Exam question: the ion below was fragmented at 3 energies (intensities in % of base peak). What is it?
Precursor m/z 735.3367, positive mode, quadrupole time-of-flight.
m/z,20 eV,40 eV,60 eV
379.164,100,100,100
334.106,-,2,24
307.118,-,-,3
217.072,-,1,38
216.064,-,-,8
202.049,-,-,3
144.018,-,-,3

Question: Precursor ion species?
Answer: [2M+Na]+
Question: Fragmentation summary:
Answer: 379.164 C20H24N2NaO4+, 334.106 C18H17NNaO4+
Question: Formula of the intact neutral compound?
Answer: C20H24N2O4
Question: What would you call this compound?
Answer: 2-{[(2,4-dimethylphenyl)carbamoyl]methoxy}-3-methoxy-N,N-dimethylbenzamide
Question: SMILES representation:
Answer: COc1cccc(C(=O)N(C)C)c1OCC(=O)Nc1ccc(C)cc1C
